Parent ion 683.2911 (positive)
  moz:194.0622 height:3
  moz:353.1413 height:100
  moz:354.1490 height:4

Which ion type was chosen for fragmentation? [2M+Na]+. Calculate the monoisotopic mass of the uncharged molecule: 330.1514. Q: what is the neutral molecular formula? C17H22N4OS. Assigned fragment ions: 353.1413 C17H22N4NaOS+, 194.0622 C8H13NNaOS+. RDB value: 9. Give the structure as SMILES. Cc1ccccc1-n1cnnc1SCC(=O)N1CCCC(C)C1. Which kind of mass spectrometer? Bruker timsTOF Pro 2. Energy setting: 20/40/60 eV combined. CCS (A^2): 266.6.
